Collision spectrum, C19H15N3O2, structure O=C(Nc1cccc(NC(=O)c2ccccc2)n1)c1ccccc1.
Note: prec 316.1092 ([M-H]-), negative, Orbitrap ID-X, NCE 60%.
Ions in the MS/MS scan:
Mz 41.998 Int 0.326 (CNO-)
Mz 91.030 Int 0.229 (C5H3N2-)
Mz 120.045 Int 0.192 (C7H6NO-)
Mz 144.045 Int 0.183
Mz 145.040 Int 1.000
Mz 170.060 Int 0.135
Mz 195.055 Int 0.842 (C12H7N2O-)
Mz 238.061 Int 0.381 (C13H8N3O2-)
